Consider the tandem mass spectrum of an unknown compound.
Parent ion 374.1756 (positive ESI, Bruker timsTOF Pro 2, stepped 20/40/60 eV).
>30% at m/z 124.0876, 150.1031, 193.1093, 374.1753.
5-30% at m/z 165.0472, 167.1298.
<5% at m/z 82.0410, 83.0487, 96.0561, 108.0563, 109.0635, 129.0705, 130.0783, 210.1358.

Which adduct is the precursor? [M+H]+
Neutral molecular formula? C19H24ClN5O
What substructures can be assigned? urea; benzene ring; aryl chloride
Candidate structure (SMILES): CC(NC(=O)NC1CCCc2ccc(Cl)cc21)c1nnc2n1CCCC2
